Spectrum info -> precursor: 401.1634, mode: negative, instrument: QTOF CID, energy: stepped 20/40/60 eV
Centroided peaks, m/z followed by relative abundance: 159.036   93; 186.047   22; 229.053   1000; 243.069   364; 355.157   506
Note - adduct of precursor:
[M+HCOO]-
Formula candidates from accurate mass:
C11H23ClF2N8O (+0.2 ppm), C19H21FN4O2 (+1.0 ppm), C15H27ClF2N2O3 (-7.4 ppm), C14H28O10 (-8.6 ppm); 61 CHNOPSFCl formulas within 10 ppm
Deduce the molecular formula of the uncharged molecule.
C19H21FN4O2
Q: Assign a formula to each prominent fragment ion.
355.157 C19H20FN4O2-, 243.069 C12H8FN4O-, 229.053 C11H6FN4O-
Top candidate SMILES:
CC1CCC(O)(Cn2cnc3c(cnn3-c3ccc(F)cc3)c2=O)CC1
